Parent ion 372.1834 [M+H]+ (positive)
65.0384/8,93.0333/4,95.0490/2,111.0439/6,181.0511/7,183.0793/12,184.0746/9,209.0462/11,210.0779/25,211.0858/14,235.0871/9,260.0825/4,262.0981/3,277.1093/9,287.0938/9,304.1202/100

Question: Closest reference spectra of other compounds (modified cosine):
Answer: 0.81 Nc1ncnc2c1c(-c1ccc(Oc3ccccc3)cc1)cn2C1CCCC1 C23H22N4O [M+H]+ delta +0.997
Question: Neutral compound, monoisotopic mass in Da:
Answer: 371.1746
Question: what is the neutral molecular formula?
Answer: C22H21N5O
Question: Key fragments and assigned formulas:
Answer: 304.1202 C17H14N5O+; 287.0938 C17H11N4O+; 277.1093 C16H13N4O+; 210.0779 C11H8N5+; 209.0462 C11H5N4O+
Question: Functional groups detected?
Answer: benzene ring; pyrazole; pyrimidine
Question: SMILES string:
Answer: O(c1ccccc1)c1ccc(-c2nn(C3CCCC3)c3ncnc(N)c23)cc1
Question: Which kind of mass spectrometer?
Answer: Orbitrap ID-X
Question: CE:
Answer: NCE 60%
